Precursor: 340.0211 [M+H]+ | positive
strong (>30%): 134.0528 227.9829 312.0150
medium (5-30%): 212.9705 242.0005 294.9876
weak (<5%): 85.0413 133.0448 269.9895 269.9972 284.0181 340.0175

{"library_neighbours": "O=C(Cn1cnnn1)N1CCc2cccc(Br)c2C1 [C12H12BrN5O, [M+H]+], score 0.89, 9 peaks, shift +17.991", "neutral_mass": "339.0131", "formula": "C12H11BrFN5O", "fragments": "227.9829 C9H8BrFN+; 212.9705 C9H7BrF+; 134.0528 C9H7F+", "smiles": "O=C(Cn1cnnn1)N1CCc2cc(Br)cc(F)c2C1", "instrument": "Bruker timsTOF Pro 2", "collision_energy": "20 eV", "ccs": "267.0"}
